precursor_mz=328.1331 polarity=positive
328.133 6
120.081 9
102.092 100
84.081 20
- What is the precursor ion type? [M+H]+
- Molecular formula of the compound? C14H21N3O4S
- Mass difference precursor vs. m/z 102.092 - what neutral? C9H10N2O3S
- Give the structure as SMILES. CNS(=O)(=O)c1ccc(CNC(=O)N(CCO)C2CC2)cc1
- Which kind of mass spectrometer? Bruker timsTOF Pro 2
- Energy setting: 20/40/60 eV combined
- CCS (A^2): 177.9
